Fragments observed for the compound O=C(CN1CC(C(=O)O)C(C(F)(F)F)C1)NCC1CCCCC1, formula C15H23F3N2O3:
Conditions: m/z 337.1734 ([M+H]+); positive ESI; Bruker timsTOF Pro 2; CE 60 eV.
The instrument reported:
80.0498(3) [C5H6N+] 83.0297(4) 89.0199(5) [C4H3F2+] 91.0360(5) [C4H5F2+] 98.0415(10)
103.0362(12) [C5H5F2+] 109.0264(12) [C4H4F3+] 118.0475(3) [C5H6F2N+] 130.0472(8) 137.0219(21) [C5H4F3O+]
138.0531(42) [C5H7F3N+] 150.0530(14) [C6H7F3N+] 151.0375(5) [C6H6F3O+] 152.0692(3) [C6H9F3N+] 158.0422(5)
166.0483(12) [C6H7F3NO+] 168.0640(4) [C6H9F3NO+] 176.0533(4) 178.0484(25) [C7H7F3NO+] 196.0586(100) [C7H9F3NO2+]
CCS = 182.0
